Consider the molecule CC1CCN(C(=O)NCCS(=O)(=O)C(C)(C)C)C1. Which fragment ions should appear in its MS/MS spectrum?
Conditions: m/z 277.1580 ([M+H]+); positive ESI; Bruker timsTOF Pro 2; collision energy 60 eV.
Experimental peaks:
69.0702 / 100 <C5H9+>
130.0874 / 95
112.0764 / 70 <C6H10NO+>
86.0968 / 66 <C5H12N+>
83.0493 / 53 <C5H7O+>
84.0811 / 51 <C5H10N+>
74.0239 / 33
70.0293 / 25 <C3H4NO+>
96.0462 / 7
113.0690 / 7
70.0647 / 7 <C4H8N+>
69.0332 / 6 <C4H5O+>
155.1191 / 6 <C8H15N2O+>
99.0561 / 3 <C4H7N2O+>
128.0722 / 3
82.0654 / 3 <C5H8N+>
67.0542 / 2 <C5H7+>
92.0180 / 2 <C2H6NOS+>
